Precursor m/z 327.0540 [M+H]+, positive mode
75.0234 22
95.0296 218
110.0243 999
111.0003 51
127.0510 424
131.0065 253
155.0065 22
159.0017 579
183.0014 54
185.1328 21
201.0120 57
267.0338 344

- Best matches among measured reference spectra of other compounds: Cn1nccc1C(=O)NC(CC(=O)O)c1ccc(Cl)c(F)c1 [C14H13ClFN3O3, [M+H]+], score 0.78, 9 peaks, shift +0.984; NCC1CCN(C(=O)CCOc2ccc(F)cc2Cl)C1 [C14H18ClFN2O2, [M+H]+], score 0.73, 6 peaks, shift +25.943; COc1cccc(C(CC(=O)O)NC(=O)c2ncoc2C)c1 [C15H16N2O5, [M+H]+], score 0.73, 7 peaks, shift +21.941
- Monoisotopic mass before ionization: 326.0470
- Which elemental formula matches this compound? C14H12ClFN2O4
- Structural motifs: carboxylic acid; amide; benzene ring; aryl fluoride; aryl chloride
- Compound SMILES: Cc1ocnc1C(=O)NC(CC(=O)O)c1ccc(Cl)c(F)c1
- Instrument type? Bruker timsTOF Pro 2
- Energy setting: 20/40/60 eV combined
- CCS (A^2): 172.2
